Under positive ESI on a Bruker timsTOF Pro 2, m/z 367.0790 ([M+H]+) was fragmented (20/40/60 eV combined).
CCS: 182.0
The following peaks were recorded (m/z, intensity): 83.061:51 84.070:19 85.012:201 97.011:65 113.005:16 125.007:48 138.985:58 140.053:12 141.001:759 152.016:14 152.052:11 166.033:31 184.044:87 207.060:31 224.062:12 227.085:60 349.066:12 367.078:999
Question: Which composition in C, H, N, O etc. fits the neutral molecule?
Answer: C16H18N2O4S2
Question: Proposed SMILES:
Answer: O=C(O)c1sccc1CN1CCN(S(=O)(=O)c2ccccc2)CC1
